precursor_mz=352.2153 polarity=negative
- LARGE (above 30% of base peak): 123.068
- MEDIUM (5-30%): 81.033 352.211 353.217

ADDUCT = [M-H]-
NEUTRAL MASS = 353.2216
FORMULA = C20H27N5O
SMILES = C(CNC(=O)N1CCn2ncnc2C1)c1ccc(C2CCCCC2)cc1
NAME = N-[2-(4-cyclohexylphenyl)ethyl]-5H,6H,7H,8H-[1,2,4]triazolo[1,5-a]pyrazine-7-carboxamide
INSTRUMENT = Bruker timsTOF Pro 2
COLLISION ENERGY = stepped 20/40/60 eV
CCS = 197.4
